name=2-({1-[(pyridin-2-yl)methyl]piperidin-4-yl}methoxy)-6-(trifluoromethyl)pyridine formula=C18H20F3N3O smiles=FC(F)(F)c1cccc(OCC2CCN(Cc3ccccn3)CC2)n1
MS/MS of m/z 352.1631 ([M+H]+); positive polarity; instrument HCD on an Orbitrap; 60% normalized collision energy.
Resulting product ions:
m/z 189.1386: 100% "C12H17N2+" | 110.0599: 49% "C6H8NO+" | 110.0962: 46% "C7H12N+" | 82.0648: 22% "C5H8N+"
